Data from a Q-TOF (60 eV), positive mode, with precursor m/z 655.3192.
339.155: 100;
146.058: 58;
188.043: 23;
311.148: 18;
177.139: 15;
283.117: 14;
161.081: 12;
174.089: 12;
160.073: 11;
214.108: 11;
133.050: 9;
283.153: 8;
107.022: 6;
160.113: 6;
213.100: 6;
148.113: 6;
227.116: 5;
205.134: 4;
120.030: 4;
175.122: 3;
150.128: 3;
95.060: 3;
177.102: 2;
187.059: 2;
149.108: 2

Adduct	[2M+Na]+
Formula	C15H20N6O2
Precursor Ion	C30H40N12NaO4+
Smiles	Cc1nc(Cn2cc(C(=O)NCCC3=CCCCC3)nn2)no1
